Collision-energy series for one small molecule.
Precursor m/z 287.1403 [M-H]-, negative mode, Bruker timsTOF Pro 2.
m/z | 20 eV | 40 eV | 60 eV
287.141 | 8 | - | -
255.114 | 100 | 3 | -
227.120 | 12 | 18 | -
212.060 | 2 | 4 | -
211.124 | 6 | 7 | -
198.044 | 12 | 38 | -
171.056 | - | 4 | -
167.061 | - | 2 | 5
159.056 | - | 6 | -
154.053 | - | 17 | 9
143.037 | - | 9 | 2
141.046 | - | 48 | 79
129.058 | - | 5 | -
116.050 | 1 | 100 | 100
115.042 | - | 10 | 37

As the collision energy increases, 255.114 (C15H15N2O2-) gives way to 116.050 (C8H6N-) as the dominant ion.
1. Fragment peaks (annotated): 255.114 C15H15N2O2-, 227.120 C14H15N2O-, 198.044 C11H6N2O2-, 154.053 C10H6N2-, 141.046 C9H5N2-, 116.050 C8H6N-, 115.042 C8H5N-
2. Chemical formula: C16H20N2O3
3. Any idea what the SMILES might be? COC(=O)C(CC(C)C)NC(=O)c1cc2ccccc2[nH]1
4. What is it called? methyl 2-[(1H-indol-2-yl)formamido]-4-methylpentanoate
